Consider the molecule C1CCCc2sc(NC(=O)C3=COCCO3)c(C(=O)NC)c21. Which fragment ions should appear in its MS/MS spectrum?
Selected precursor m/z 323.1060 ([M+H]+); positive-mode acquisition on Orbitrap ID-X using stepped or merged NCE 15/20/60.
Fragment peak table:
strong (>30%): 113.0233 [C5H5O3+] 292.0639 [C14H14NO4S+]
medium (5-30%): 206.0272 [C10H8NO2S+]
weak (<5%): 192.0479 [C10H10NOS+] 208.0430 [C10H10NO2S+] 236.0744 [C12H14NO2S+]
